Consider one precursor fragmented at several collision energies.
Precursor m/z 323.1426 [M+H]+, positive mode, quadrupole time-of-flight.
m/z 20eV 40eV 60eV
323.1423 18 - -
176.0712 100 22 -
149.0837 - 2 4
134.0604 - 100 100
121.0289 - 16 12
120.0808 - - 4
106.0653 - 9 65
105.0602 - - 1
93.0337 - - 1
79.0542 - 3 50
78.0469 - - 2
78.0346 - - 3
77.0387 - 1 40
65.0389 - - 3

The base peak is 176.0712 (C10H10NO2+) when the collision energy is low and 134.0604 (C8H8NO+) when it is high.
Formula: C16H22N2O3S
Smiles: CC(=O)N(C)c1ccc(C(=O)N2CC(C)S(=O)C(C)C2)cc1
